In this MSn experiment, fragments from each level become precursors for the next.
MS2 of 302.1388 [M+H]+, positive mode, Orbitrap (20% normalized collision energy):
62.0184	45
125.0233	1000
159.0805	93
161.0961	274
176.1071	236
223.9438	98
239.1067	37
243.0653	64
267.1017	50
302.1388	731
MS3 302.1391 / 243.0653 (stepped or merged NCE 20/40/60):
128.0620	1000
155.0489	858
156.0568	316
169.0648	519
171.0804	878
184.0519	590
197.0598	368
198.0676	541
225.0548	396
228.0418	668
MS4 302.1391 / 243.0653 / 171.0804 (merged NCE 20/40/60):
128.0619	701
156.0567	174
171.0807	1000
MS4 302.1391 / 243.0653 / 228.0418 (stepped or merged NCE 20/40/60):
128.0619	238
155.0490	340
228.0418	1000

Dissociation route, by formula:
C17H20NO4+, minus C3H9N gives C14H11O4+, minus C2O3 gives C12H11O+
C17H20NO4+, minus C3H9N gives C14H11O4+, minus CH3 gives C13H8O4+
{"formula": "C17H19NO4", "smiles": "c1(CN2CCCC2c2cccc(OC)c2)cc(C(=O)O)co1"}
